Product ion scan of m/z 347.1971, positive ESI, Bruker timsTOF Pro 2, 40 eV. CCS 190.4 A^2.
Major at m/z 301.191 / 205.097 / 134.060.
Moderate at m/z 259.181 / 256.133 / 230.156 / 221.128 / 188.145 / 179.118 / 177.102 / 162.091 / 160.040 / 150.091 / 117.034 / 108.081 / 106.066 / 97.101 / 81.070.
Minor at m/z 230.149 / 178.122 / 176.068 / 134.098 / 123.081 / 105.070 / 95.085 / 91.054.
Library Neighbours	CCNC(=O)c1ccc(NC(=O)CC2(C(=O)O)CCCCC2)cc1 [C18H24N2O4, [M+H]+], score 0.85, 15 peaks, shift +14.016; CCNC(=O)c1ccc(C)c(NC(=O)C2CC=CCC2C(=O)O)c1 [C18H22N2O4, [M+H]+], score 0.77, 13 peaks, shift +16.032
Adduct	[M+H]+
Formula	C19H26N2O4
Fragments	301.191 C18H25N2O2+; 205.097 C11H13N2O2+; 134.060 C8H8NO+
Neutral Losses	CH2O2 (formic acid (or H2O + CO)) to 301.191
Smiles	CCNC(=O)c1ccc(NC(=O)CC2(C(=O)O)CCCCC2)c(C)c1
